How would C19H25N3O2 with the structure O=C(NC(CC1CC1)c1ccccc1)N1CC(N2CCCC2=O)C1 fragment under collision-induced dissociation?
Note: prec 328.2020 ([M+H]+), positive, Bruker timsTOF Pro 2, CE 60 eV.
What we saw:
86.060:7 91.055:100 96.081:8 115.055:3 117.071:3 124.076:10 130.078:2 167.082:3.
CCS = 179.9
